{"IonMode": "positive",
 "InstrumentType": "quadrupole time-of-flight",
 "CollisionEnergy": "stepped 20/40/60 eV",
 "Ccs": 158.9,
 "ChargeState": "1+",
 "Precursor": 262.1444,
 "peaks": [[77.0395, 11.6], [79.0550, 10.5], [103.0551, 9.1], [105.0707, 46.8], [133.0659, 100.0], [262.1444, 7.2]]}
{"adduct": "[M+H]+", "neutral_mass": "261.1365", "candidate_formulas": "C15H19NO3 (+2.4 ppm), C9H20N5O2P (+6.4 ppm), C10H19F4NO2 (+7.4 ppm); 9 CHNOPSFCl formulas within 10 ppm", "formula": "C15H19NO3", "diagnostic_ions": "77.0395 = phenyl", "smiles": "c1ccc(C)c(C)c1C(=O)N(CC(=O)O)CC1CC1", "name": "2-[N-(cyclopropylmethyl)-1-(2,3-dimethylphenyl)formamido]acetic acid"}
